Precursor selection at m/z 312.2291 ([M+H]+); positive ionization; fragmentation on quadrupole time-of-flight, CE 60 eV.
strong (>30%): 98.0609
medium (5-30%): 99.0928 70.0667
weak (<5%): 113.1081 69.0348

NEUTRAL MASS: 311.2209
PRECURSOR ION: C16H30N3O3+
FRAGMENTS: 99.0928 C5H11N2+; 98.0609 C5H8NO+; 70.0667 C4H8N+; 69.0348 C4H5O+
DIAGNOSTIC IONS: 70.0667 = pyrrolinium (proline/pyrrolidine immonium)
FORMULA: C16H29N3O3
RDBE: 4
GROUPS: amide, lactam, alcohol, tertiary amine, piperazine
NAME: 1-{2-[4-(2-hydroxy-3,3-dimethylbutyl)piperazin-1-yl]-2-oxoethyl}pyrrolidin-2-one
SMILES: CC(C)(C)C(O)CN1CCN(C(=O)CN2CCCC2=O)CC1
